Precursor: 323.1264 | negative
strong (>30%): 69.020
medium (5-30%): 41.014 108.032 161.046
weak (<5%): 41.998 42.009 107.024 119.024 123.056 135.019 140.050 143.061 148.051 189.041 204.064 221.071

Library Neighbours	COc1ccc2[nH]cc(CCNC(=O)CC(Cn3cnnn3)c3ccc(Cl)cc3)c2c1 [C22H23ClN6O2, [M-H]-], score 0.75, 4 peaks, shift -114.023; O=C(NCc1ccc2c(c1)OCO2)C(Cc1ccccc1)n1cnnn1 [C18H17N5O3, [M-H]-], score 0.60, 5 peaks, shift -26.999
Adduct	[M-H]-
Formula	C16H16N6O2
Precursor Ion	C16H15N6O2-
Fragments	119.024 C6H3N2O-, 108.032 C3H2N5-, 69.020 CHN4-
Smiles	COc1ncccc1NC(=O)C(Cc1ccccc1)n1cnnn1
Instrument	Orbitrap ID-X
Collision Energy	NCE 60%
